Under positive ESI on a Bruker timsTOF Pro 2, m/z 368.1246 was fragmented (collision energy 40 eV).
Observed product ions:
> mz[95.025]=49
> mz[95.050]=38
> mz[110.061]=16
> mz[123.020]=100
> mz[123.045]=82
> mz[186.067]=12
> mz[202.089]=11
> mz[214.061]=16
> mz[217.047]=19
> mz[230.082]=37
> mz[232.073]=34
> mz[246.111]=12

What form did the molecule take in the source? [M+H]+. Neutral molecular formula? C19H17N3O5. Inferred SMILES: COc1ccc(Oc2cc(NC(=O)c3ccc(=O)[nH]n3)ccc2OC)cc1. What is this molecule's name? N-[4-methoxy-3-(4-methoxyphenoxy)phenyl]-6-oxo-1,6-dihydropyridazine-3-carboxamide.
